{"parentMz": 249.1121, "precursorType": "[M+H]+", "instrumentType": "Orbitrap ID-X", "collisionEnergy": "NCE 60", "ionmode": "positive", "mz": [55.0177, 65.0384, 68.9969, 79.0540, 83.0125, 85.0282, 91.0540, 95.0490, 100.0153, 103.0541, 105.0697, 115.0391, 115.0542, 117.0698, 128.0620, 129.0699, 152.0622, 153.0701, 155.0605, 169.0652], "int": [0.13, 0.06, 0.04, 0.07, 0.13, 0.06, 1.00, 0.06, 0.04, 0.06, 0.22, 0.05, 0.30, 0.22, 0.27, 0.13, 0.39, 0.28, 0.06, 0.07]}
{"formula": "C14H16O4", "smiles": "COC1=CC(=O)OC(CCc2ccccc2)C1O", "name": "(+)-Dihydrokawain-5-ol"}
